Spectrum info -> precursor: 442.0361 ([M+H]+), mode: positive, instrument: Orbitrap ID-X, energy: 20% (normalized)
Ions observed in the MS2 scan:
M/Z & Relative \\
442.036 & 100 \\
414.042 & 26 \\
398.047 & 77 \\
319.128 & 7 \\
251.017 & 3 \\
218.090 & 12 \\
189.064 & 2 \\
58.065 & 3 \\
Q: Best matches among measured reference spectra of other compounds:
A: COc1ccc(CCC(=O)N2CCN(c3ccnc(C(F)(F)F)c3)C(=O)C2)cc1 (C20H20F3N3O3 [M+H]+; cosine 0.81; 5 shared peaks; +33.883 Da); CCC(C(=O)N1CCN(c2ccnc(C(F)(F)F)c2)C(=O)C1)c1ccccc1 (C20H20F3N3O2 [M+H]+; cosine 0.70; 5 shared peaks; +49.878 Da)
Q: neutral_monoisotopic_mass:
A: 441.0300
Q: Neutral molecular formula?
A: C18H15BrF3N3O2
Q: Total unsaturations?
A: 11
Q: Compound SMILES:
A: O=C(Cc1ccccc1Br)N1CCN(c2ccnc(C(F)(F)F)c2)C(=O)C1
